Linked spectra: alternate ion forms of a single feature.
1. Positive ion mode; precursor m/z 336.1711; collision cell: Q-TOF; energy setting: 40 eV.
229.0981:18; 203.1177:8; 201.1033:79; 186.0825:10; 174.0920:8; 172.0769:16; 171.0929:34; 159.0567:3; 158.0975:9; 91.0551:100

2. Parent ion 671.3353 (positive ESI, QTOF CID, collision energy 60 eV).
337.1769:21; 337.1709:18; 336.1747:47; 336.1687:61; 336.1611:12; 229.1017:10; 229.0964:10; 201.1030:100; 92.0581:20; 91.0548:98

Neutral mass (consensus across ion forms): 335.1638 from 336.1711 as [M+H]+; 335.1640 from 671.3353 as [2M+H]+
Give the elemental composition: C20H21N3O2
Top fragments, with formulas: from the [M+H]+ precursor, 229.0981 C13H13N2O2+; 201.1033 C12H13N2O+; 172.0769 C11H10NO+; 171.0929 C11H11N2+; 91.0551 C7H7+
Structure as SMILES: C(C)(C)c1ccc2nc(CC(=O)NCc3ccccc3)[nH]c(=O)c2c1
